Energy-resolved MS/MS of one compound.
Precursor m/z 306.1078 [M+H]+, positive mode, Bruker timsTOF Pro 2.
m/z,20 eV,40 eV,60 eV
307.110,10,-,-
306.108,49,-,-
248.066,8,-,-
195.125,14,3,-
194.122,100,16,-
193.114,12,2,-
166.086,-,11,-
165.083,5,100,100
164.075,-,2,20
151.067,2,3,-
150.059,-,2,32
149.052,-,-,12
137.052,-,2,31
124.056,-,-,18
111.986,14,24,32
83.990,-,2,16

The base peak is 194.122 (C11H15FN2+) when the collision energy is low and 165.083 (C9H10FN2+) when it is high.
Fragmentation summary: 194.122 C11H15FN2+, 193.114 C11H14FN2+, 165.083 C9H10FN2+, 164.075 C9H9FN2+, 150.059 C8H7FN2+, 149.052 C8H6FN2+, 124.056 C7H7FN+, 111.986 C4H2NOS+
Predicted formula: C15H16FN3OS
What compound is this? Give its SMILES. CCCN1CCN(C(=O)c2cscn2)c2cc(F)ccc21
Structure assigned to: 6-fluoro-1-propyl-4-(1,3-thiazole-4-carbonyl)-1,2,3,4-tetrahydroquinoxaline
